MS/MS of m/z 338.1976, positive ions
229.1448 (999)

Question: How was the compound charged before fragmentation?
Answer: [M+H]+
Question: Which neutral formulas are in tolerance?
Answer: C19H23N5O (+0.2 ppm), C19H31NS2 (+1.6 ppm), C11H27N7O3S (+2.1 ppm), C17H28N3O2P (-4.7 ppm), C16H29F2NO2S (+4.8 ppm); 12 CHNOPSFCl formulas within 5 ppm
Question: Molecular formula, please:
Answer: C19H23N5O
Question: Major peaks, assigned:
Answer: 229.1448 C13H17N4+
Question: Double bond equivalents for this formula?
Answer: 11
Question: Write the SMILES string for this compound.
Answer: Cc1cc2c(N3CCC(COc4ccncc4C)CC3)nccn2n1
Question: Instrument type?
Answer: Orbitrap ID-X
Question: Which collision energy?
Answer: 20% (normalized)
